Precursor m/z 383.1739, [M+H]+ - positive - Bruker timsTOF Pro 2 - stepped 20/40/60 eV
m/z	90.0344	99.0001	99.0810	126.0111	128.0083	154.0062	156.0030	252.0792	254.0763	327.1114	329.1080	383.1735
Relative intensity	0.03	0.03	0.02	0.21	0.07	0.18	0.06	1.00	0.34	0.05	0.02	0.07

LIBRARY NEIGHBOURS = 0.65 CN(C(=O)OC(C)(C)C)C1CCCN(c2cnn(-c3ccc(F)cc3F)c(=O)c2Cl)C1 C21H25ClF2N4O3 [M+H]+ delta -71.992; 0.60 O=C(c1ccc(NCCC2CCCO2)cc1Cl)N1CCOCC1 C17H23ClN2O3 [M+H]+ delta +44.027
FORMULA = C19H27ClN2O4
FRAGMENTS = 327.1114 C15H20ClN2O4+, 252.0792 C13H15ClNO2+, 154.0062 C7H5ClNO+, 126.0111 C6H5ClN+, 90.0344 C6H4N+
NEUTRAL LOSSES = C4H8 (butene) to 327.1114
GROUPS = carboxylic acid; amide; benzene ring; aryl chloride
SMILES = CCC(C)N(CC(=O)O)C(=O)c1cc(NC(=O)CC(C)(C)C)ccc1Cl
